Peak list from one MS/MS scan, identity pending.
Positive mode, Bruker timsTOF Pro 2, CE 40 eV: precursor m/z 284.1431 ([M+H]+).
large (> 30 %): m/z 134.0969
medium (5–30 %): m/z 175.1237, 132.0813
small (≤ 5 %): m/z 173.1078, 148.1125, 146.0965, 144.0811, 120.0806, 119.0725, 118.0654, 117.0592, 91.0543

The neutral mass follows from [M+H]+ as 284.1431 - 1.0073 = 283.1358 Da.
Even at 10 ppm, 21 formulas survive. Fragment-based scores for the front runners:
C11H15F2N7 +0.4 ppm, 100%
C13H21N3O2S +1.3 ppm, 100%
C14H22NO3P +7.4 ppm, 100%
Coverage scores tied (C13H21N3O2S, C11H15F2N7); formula set to C13H21N3O2S (+1.3 ppm, RDBE 5).
Peak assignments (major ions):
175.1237 C11H15N2+, loss of C2H7NO2S
134.0969 C9H12N+, loss of C4H10N2O2S
132.0813 C9H10N+, loss of C4H12N2O2S
118.0654 C8H8N+, loss of C5H14N2O2S
Proposed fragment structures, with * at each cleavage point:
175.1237 *N1CCN(c2ccccc2C)CC1
Formula C13H21N3O2S - structure Cc1ccccc1N1CCN(S(=O)(=O)N(C)C)CC1.
